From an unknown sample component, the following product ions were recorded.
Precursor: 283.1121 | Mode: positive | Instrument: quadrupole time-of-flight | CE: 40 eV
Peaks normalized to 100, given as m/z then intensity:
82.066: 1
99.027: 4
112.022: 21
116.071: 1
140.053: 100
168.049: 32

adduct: [M+H]+
fragments: 168.049 C8H10NOS+, 140.053 C7H10NS+, 112.022 C5H6NS+
formula: C13H18N2O3S
rdbe: 6
smiles: N1(C(=O)CCCc2csc(C)n2)CCCC1C(=O)O
